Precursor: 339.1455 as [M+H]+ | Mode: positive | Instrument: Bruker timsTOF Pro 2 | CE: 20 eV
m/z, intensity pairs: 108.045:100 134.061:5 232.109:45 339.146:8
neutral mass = 338.1379
precursor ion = C18H19N4O3+
fragments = 232.109 C12H14N3O2+, 134.061 C8H8NO+, 108.045 C6H6NO+
formula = C18H18N4O3
rdbe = 12
groups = amide; lactam; benzene ring; piperazine
name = 3-[(1,3-benzoxazol-2-yl)methyl]-4-(2-methyl-1H-pyrrole-3-carbonyl)piperazin-2-one
smiles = Cc1[nH]ccc1C(=O)N1CCNC(=O)C1Cc1nc2ccccc2o1
